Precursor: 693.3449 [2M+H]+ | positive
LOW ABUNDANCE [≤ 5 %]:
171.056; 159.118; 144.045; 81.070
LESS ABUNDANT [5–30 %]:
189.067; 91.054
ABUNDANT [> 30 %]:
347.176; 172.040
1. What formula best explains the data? C22H22N2O2
2. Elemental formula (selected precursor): C44H45N4O4+
3. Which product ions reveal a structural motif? 91.054 = benzyl/tropylium
4. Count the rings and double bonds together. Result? 13
5. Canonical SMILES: O=C(NC1CCCC(c2ccccc2)C1)c1cc2ccccc2c(=O)[nH]1
6. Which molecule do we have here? 1-oxo-N-(3-phenylcyclohexyl)-1,2-dihydroisoquinoline-3-carboxamide
7. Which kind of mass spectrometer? Bruker timsTOF Pro 2
8. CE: 20/40/60 eV combined
9. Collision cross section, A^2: 279.3
